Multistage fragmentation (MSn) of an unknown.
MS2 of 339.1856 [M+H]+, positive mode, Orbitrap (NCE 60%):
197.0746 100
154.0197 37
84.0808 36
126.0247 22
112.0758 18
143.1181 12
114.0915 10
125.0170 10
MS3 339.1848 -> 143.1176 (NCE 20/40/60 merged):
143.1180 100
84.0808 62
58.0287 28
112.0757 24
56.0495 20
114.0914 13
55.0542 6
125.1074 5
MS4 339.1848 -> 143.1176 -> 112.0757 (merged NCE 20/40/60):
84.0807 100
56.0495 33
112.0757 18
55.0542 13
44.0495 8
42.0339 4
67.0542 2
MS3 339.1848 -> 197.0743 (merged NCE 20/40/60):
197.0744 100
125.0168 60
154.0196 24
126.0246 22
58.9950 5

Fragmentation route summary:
C16H27N4O2S+ -(C9H12N2OS)-> C7H15N2O+ -(CH5N)-> C6H10NO+
C16H27N4O2S+ -(C7H14N2O)-> C9H13N2OS+
Deduce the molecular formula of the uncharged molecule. C16H26N4O2S. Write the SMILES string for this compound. CNC(=O)C1CCCN(C(=O)Nc2sc(C)nc2CC(C)C)C1.
